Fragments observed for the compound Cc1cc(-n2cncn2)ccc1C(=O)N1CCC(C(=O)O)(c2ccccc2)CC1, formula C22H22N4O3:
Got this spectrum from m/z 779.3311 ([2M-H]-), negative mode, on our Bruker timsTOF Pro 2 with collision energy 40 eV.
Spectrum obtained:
Dominant (30-100%):
345.173
Intermediate (5-30%):
329.143, 302.150, 389.163
